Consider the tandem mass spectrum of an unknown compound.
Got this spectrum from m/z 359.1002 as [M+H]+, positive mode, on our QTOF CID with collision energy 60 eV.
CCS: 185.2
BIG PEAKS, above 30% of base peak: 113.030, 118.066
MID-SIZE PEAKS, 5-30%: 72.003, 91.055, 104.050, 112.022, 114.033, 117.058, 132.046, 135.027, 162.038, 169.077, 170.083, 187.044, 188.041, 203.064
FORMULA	C17H18N4OS2
NAME	3-{[(4-methyl-1,3-thiazol-2-yl)methyl]amino}-N-[1-(1,3-thiazol-2-yl)ethyl]benzamide
SMILES	Cc1csc(CNc2cccc(C(=O)NC(C)c3nccs3)c2)n1
